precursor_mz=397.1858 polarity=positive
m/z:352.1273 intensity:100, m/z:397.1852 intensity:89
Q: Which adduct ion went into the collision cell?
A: [M+H]+
Q: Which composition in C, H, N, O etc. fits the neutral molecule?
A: C19H23F3N4O2
Q: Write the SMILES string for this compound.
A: Cc1nc(C(=O)N(CCN(C)C)Cc2cccc(C(F)(F)F)c2)c(=O)[nH]c1C
Q: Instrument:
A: Bruker timsTOF Pro 2
Q: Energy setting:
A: 20 eV
Q: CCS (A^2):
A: 186.5
